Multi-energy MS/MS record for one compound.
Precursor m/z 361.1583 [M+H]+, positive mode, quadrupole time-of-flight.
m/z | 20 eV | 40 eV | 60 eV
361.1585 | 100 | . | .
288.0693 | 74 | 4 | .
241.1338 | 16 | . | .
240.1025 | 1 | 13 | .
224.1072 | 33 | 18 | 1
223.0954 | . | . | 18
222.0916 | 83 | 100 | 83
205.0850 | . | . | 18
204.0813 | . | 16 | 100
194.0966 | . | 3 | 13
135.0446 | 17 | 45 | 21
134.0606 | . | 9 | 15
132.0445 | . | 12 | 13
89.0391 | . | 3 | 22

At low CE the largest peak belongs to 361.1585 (C19H25N2O3S+); by high CE, 204.0813 (C15H10N+) is largest.
1. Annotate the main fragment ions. 288.0693 C15H14NO3S+, 241.1338 C15H17N2O+, 224.1072 C15H14NO+, 222.0916 C15H12NO+, 204.0813 C15H10N+, 194.0966 C14H12N+, 134.0606 C8H8NO+, 132.0445 C8H6NO+
2. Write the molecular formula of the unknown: C19H24N2O3S
3. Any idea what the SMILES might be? CC(C)(C)S(=O)(=O)Cc1cccc(NC(=O)c2cccc(CN)c2)c1
